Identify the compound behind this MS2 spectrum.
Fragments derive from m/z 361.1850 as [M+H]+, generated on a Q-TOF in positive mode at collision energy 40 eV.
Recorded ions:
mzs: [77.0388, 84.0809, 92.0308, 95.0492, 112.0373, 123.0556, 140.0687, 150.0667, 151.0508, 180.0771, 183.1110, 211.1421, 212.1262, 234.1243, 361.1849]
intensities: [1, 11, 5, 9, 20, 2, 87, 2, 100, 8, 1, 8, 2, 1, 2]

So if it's [M+H]+, the molecule itself is 361.1850 - 1.0073 = 360.1777 Da.
Taking C16H23F3N4O2 from the 61 candidates at 10 ppm (+1.1 ppm error, RDBE 6).
Annotated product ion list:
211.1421 C9H18F3N2+, loss of C7H6N2O2
180.0771 C8H10N3O2+, loss of C8H14F3N
151.0508 C7H7N2O2+, loss of C9H17F3N2
140.0687 C5H9F3N+, loss of C11H15N3O2
112.0373 C3H5F3N+, loss of C13H19N3O2
95.0492 C6H7O+, loss of C10H17F3N4O
92.0308 C3H4F2N+, loss of C13H20FN3O2
84.0809 C5H10N+, loss of C11H14F3N3O2
Portions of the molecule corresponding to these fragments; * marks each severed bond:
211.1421 *N1CCC(CN(CC)CC(F)(F)F)C1
151.0508 *C(=O)c1c(C)c(C)n[nH]c1=O
140.0687 *CN(CC)CC(F)(F)F
84.0809 *CC1CCN(*)C1
So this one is 4-(3-{[ethyl(2,2,2-trifluoroethyl)amino]methyl}pyrrolidine-1-carbonyl)-5,6-dimethyl-2,3-dihydropyridazin-3-one, C16H23F3N4O2, with SMILES c1(C)c(C)n[nH]c(=O)c1C(=O)N1CCC(CN(CC)CC(F)(F)F)C1.
